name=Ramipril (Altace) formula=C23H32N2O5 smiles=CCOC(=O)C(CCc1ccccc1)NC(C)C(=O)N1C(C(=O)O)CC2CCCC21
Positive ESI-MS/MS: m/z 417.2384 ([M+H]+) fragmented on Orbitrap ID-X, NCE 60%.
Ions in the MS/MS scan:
# ++, 5 to 30%
44.0493 [C2H6N+] 56.0492 [C3H6N+] 102.0547 [C4H8NO2+] 130.0861 [C6H12NO2+] 134.0962 [C9H12N+] 160.1120 [C11H14N+]
# +++, over 30%
91.0539 [C7H7+] 117.0696 [C9H9+]
